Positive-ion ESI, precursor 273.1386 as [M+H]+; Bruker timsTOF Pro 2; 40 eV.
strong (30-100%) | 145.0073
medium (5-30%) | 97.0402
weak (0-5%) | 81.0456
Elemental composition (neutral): C11H20N4O2S
Structural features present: primary amine, sulfonamide, piperidine, pyrazole
Name: 1-{1-[(1-methyl-1H-pyrazol-4-yl)sulfonyl]piperidin-3-yl}ethan-1-amine
Predicted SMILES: CC(N)C1CCCN(S(=O)(=O)c2cnn(C)c2)C1
